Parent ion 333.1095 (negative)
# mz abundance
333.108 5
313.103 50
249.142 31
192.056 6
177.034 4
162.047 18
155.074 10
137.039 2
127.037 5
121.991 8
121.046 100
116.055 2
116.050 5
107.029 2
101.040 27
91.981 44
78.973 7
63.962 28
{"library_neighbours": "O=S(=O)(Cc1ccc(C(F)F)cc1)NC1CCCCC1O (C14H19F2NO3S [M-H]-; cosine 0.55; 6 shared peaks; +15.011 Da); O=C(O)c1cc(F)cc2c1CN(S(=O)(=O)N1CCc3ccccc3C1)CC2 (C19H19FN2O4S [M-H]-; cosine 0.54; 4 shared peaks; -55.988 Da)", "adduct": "[M-H]-", "neutral_mass": "334.1163", "formula": "C14H20F2N2O3S", "fragments": "313.103 C14H18FN2O3S-, 162.047 C5H10N2O2S-, 121.991 C2H4NO3S-, 121.046 C8H6F-, 101.040 C8H5-, 91.981 CH2NO2S-, 78.973 HNO2S-, 63.962 O2S-", "groups": "tertiary amine, sulfonamide, benzene ring, morpholine", "smiles": "CN1CCOC(CNS(=O)(=O)Cc2ccc(C(F)F)cc2)C1", "name": "1-[4-(difluoromethyl)phenyl]-N-[(4-methylmorpholin-2-yl)methyl]methanesulfonamide", "instrument": "Bruker timsTOF Pro 2", "collision_energy": "40 eV", "ccs": "179.0"}
